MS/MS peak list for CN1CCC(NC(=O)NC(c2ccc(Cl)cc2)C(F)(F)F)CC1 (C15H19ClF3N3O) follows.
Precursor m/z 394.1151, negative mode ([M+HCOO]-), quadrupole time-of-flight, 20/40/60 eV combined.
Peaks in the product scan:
348.109	100	C15H18ClF3N3O-
328.103	6	C15H17ClF2N3O-
308.096	3	C15H16ClFN3O-
278.107	5	C14H17ClN3O-
210.000	4
188.008	8	C8H5ClF2N-
168.002	15	C8H4ClFN-
135.996	2
CCS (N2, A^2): 189.8
